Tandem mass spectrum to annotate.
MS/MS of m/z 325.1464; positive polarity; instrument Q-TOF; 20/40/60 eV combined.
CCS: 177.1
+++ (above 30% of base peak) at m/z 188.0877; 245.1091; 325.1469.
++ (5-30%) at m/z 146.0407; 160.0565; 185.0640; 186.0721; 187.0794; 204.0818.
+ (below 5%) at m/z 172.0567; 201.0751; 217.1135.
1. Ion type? [M+H]+
2. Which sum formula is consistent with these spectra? C18H17FN4O
3. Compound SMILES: O=C(c1cc(C2CC2)nc2ccc(F)cc12)N(C)Cc1cn[nH]c1
